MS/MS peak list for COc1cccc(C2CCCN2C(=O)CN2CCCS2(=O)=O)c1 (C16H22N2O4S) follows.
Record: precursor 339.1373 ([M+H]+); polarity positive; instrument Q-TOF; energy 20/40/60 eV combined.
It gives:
#ProductMz	height
91.0549	11
103.0545	3
105.0704	3
107.0496	5
119.0496	3
121.0655	10
128.0627	4
129.0704	5
131.0503	7
131.0858	2
134.0278	78
146.0734	14
161.0970	79
179.0492	13
190.1232	3
191.0492	8
339.1376	100
CCS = 176.9
